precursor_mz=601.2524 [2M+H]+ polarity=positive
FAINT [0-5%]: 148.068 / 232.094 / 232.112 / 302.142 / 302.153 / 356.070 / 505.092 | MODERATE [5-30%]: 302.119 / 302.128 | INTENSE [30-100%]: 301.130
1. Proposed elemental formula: C15H16N4O3
2. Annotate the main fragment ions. 301.130 C15H17N4O3+
3. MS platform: Bruker timsTOF Pro 2
4. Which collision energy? 20 eV
5. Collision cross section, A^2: 221.7
